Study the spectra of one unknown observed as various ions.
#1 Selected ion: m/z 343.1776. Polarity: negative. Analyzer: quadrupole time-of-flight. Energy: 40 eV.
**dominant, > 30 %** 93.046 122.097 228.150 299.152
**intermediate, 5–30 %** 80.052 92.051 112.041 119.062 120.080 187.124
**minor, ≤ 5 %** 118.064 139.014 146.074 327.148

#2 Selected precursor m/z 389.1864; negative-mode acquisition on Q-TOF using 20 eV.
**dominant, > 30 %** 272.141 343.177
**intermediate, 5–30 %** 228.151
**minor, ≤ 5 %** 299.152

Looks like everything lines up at 344.1849 from 343.1776 as [M-H]-, 344.1882 from 389.1864 as [M+HCOO]- neutral.
- Anyone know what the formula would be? C18H24N4O3
- Formula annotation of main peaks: from the [M+HCOO]- precursor, 343.177 C18H23N4O3-
- What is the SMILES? COCc1nocc1C(=O)NCCC1CCN(c2ccncc2)CC1
